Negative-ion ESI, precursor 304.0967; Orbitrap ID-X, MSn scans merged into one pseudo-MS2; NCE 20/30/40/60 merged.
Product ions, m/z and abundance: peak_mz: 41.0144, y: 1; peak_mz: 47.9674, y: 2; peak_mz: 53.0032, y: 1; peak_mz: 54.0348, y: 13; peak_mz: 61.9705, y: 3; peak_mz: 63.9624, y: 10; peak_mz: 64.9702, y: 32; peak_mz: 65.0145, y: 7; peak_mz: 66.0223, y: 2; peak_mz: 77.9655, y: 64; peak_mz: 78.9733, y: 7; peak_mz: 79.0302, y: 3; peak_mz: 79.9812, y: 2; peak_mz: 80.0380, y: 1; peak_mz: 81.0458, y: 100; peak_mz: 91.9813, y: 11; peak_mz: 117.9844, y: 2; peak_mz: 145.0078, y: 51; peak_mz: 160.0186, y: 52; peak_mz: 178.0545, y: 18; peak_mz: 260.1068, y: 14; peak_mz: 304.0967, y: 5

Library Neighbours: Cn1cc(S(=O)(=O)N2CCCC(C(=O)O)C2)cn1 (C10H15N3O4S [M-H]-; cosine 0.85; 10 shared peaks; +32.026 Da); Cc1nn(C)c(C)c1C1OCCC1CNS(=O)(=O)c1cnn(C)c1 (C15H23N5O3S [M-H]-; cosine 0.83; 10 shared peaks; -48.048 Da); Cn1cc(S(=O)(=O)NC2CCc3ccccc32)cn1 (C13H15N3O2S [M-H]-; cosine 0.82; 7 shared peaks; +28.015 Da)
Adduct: [M-H]-
Candidate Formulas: C11H19N3O5S (-1.9 ppm), C17H14F3NO (+4.0 ppm), C10H22F2NO3PS (+4.5 ppm); 26 CHNOPSFCl formulas within 5 ppm
Formula: C11H19N3O5S
Rdbe: 4
Smiles: CC(C)C(C)(O)CNS(=O)(=O)c1cnn(CC(=O)O)c1
